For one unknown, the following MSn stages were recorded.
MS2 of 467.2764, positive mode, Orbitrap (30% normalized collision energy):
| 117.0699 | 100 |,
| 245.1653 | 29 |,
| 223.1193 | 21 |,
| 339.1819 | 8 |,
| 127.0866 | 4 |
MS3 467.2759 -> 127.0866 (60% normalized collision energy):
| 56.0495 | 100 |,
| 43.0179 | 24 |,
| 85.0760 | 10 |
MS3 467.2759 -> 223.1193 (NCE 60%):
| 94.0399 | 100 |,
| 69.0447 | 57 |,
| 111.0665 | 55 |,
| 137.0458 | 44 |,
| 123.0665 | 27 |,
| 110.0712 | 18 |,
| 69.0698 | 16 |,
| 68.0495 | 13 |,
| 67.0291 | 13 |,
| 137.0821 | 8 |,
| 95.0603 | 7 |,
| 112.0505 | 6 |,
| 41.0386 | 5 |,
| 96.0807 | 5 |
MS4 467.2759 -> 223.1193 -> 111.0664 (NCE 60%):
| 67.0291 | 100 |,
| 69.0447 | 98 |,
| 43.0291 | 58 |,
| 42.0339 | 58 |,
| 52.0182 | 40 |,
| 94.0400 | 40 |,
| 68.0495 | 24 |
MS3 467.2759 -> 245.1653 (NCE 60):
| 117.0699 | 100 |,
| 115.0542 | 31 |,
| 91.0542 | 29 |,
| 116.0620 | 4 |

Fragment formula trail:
C25H35N6O3+ -(C19H24N4O2)-> C6H11N2O+
C25H35N6O3+ -(C15H20N2O)-> C10H15N4O2+
C25H35N6O3+ -(C10H14N4O2)-> C15H21N2O+
What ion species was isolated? [M+H]+. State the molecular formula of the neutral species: C25H34N6O3. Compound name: Mutant IDH1 inhibitor. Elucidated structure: CC(=O)N1CCN(Cc2ccc(C(C)Nc3nccc(N4C(=O)OCC4C(C)C)n3)cc2)CC1.
